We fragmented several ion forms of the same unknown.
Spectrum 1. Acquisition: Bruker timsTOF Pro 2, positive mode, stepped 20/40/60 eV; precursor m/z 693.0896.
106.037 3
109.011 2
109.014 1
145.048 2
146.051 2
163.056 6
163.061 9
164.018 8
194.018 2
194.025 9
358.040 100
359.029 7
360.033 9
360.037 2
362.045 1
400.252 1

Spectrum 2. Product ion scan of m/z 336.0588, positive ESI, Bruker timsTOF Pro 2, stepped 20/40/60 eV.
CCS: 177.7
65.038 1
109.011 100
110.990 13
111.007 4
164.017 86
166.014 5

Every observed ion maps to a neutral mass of 335.0502 from 693.0896 as [2M+Na]+, 335.0515 from 336.0588 as [M+H]+.
Formula:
C13H13N5O2S2
Major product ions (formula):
from the [2M+Na]+ precursor, 358.040 C13H13N5NaO2S2+; 106.037 C3H5N3Na+
Compound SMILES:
c1(C)nnc(SCc2ncc(-c3cccs3)o2)n1CC(N)=O
